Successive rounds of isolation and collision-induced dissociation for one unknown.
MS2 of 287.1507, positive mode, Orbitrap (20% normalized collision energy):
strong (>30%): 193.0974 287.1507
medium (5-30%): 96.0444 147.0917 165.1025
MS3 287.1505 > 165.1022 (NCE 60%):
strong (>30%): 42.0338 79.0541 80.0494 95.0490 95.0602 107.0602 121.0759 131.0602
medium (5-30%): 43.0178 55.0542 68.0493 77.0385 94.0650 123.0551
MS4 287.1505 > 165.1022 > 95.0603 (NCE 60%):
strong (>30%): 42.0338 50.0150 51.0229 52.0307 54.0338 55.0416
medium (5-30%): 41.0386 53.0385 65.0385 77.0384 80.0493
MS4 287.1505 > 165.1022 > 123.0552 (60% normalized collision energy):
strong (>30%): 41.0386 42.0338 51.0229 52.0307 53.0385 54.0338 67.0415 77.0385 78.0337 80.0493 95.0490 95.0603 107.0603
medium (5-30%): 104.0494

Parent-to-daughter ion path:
C15H19N4O2+ -(C6H6N2O)-> C9H13N2O+ -(C4H6O)-> C5H7N2+
C15H19N4O2+ -(C6H6N2O)-> C9H13N2O+ -(C3H6)-> C6H7N2O+
{"adduct": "[M+H]+", "formula": "C15H18N4O2", "smiles": "Cn1cc(C(=O)Nc2ccncc2)c(C2CCOCC2)n1"}
